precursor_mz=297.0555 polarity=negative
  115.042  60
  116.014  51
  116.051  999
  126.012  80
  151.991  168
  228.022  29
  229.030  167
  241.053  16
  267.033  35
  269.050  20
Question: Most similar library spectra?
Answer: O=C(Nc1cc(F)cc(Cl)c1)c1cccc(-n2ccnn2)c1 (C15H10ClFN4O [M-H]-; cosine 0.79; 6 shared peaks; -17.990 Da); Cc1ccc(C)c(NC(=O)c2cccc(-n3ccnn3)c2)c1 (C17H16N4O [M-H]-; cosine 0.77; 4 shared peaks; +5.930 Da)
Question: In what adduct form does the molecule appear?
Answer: [M-H]-
Question: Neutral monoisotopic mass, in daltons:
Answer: 298.0621
Question: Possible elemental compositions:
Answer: C18H12F2S (0.0 ppm), C10H8F2N6O3 (+0.6 ppm), C15H11ClN4O (+2.1 ppm), C17H11FO4 (-4.6 ppm); 64 CHNOPSFCl formulas within 10 ppm
Question: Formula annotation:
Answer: C15H11ClN4O
Question: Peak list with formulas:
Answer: 151.991 C7H3ClNO-, 126.012 C6H5ClN-, 116.014 C7H2NO-
Question: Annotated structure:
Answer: O=C(Nc1ccc(Cl)cc1)c1ccc(-n2ccnn2)cc1
Question: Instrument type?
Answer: Bruker timsTOF Pro 2
Question: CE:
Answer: 40 eV
Question: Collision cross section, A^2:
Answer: 169.8
